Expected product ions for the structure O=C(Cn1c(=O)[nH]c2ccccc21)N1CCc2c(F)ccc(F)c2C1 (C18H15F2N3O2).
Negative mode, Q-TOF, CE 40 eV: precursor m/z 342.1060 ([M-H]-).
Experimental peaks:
S above 30% of base peak: [145.0405]
M 5-30%: [173.0357	117.0456]
W below 5%: [133.0403]
